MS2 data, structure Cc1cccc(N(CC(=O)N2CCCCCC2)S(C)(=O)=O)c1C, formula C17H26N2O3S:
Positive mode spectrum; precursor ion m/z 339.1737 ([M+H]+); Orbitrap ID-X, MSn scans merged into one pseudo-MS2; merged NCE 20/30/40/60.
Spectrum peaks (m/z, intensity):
+ 0-5%	51.0229; 53.0386; 91.0541; 105.0446; 119.0728
++ 5-30%	77.0385; 79.0541; 95.0490; 103.0541; 105.0698; 339.1728
+++ 30-100%	134.0962; 260.1882
